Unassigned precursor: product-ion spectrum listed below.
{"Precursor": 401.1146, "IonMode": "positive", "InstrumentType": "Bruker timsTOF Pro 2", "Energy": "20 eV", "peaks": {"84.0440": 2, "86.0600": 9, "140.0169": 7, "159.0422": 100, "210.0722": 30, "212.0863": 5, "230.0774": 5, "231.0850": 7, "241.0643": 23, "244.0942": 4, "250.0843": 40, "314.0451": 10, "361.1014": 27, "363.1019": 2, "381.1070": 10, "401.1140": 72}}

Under [M+H]+, neutral M equals 401.1146 - 1.0073 = 400.1073 Da.
197 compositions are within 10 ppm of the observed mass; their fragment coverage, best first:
C18H19F3N2O3S +1.2 ppm, 96%
C11H19F3N8OS2 -0.5 ppm, 90%
C16H13F5N6O +0.6 ppm, 90%
C11H19F2N6O6P +0.4 ppm, 88%
C18H17ClF4N4 -1.2 ppm, 87%
C18H19F3N2O3S (+1.2 ppm, RDBE 9) gives the best fit to the product ions.
How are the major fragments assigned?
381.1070 C18H19F2N2O3S+, loss of hydrogen fluoride (FH)
361.1014 C18H18FN2O3S+, loss of F2H2
250.0843 C14H11F3N+, loss of C4H9NO3S
241.0643 C10H13N2O3S+, loss of C8H7F3
230.0774 C14H10F2N+, loss of C4H10FNO3S
212.0863 C14H11FN+, loss of C4H9F2NO3S
159.0422 C8H6F3+, loss of C10H14N2O3S
140.0169 C6H6NOS+, loss of C12H14F3NO2
86.0600 C4H8NO+, loss of C14H12F3NO2S
Q: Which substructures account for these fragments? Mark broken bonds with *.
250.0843 *c1cccc(NCc2ccccc2C(F)(F)F)c1
241.0643 *Nc1cccc(S(=O)(=O)N2CCOCC2)c1
159.0422 *Cc1ccccc1C(F)(F)F
86.0600 *N1CCOCC1
Final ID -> c1ccc(NCc2ccccc2C(F)(F)F)cc1S(=O)(=O)N1CCOCC1 | C18H19F3N2O3S
